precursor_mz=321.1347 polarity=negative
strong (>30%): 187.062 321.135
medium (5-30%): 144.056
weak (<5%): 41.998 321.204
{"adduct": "[M-H]-", "neutral_mass": "322.1430", "formula": "C18H18N4O2", "fragments": "187.062 C9H7N4O-, 144.056 C8H6N3-", "smiles": "O=C(NC(CO)Cc1ccccc1)c1cc(-c2ccccn2)n[nH]1", "instrument": "Orbitrap ID-X", "collision_energy": "NCE 20%"}
